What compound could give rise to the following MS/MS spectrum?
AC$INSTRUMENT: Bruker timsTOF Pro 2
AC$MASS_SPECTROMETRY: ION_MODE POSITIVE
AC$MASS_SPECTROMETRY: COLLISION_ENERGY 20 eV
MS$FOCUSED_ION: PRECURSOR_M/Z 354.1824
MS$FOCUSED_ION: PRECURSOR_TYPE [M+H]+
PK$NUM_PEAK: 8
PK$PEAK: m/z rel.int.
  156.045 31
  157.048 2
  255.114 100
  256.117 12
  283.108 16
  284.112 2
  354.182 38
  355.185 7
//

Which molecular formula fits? C20H23N3O3. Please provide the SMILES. COC1CC(C(=O)N2CCCC2)N(C(=O)c2cccc3ccncc23)C1.
